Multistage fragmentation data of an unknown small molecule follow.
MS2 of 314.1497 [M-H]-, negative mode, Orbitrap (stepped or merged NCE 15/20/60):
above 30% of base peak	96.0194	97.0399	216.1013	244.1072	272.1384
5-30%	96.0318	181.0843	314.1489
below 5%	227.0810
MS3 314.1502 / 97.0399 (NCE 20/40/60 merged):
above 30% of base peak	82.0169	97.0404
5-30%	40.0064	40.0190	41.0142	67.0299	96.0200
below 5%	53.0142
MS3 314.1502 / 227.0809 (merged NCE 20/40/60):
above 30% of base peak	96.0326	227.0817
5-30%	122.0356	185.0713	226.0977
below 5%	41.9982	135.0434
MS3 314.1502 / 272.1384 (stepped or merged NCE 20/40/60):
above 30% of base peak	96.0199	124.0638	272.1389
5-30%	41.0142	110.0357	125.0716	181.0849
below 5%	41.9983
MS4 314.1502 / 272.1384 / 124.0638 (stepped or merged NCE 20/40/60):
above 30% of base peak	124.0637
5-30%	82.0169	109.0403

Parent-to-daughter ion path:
C17H20N3O3-, minus C13H15NO2 gives C4H5N2O-
C17H20N3O3-, minus C4H9NO gives C13H11N2O2-
C17H20N3O3-, minus C2H2O gives C15H18N3O2-, minus C9H10NO gives C6H8N2O-
formula: C17H21N3O3
smiles: Cc1cc(NC(=O)C(Cc2ccccc2)NC(=O)C(C)C)no1
